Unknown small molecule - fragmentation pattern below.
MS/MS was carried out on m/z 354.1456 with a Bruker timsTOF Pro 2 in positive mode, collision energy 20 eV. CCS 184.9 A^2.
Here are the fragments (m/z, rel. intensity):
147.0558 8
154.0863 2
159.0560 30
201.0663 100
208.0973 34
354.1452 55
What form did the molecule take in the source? [M+H]+. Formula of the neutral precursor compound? C19H19N3O4. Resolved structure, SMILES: COc1ccc(OC)c(NC(=O)CCn2ncc(=O)c3ccccc32)c1.
